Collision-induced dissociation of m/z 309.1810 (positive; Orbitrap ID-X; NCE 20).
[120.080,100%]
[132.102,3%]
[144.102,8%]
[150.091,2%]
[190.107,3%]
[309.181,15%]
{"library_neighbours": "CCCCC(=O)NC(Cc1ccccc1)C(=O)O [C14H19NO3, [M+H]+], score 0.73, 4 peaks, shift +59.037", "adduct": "[M+H]+", "neutral_mass": "308.1736", "candidate_formulas": "C16H24N2O4 (+0.4 ppm), C14H26F2N2OS (+1.1 ppm), C16H30ClFS (-1.1 ppm), C10H25N6O3P (+3.7 ppm); 12 CHNOPSFCl formulas within 5 ppm", "formula": "C16H24N2O4", "fragments": "190.107 C8H16NO4+, 144.102 C7H14NO2+, 132.102 C6H14NO2+, 120.080 C8H10N+", "np_class": "Amino acids and Peptides; Small peptides; Dipeptides", "smiles": "CC(C)CC(NC(=O)C(O)C(N)Cc1ccccc1)C(=O)O", "name": "Bestatin"}
